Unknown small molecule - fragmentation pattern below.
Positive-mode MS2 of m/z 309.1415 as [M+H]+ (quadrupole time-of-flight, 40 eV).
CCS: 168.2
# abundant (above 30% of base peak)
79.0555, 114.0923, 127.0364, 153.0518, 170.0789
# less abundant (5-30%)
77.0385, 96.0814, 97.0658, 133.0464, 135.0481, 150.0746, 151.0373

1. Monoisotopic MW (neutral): 308.1336
2. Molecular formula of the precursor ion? C16H19F2N2O2+
3. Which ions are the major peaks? 170.0789 C9H10F2N+; 153.0518 C9H7F2+; 127.0364 C7H5F2+; 114.0923 C6H12NO+; 96.0814 C6H10N+
4. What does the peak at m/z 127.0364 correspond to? C7H5F2+
5. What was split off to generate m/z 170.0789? C7H9NO2
6. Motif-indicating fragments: 77.0385 = phenyl
7. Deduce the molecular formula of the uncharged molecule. C16H18F2N2O2
8. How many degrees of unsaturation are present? 8
9. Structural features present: urea, benzene ring, aryl fluoride
10. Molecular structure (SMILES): O=C(NC1CC2CCC1O2)NC1CC1c1ccc(F)cc1F
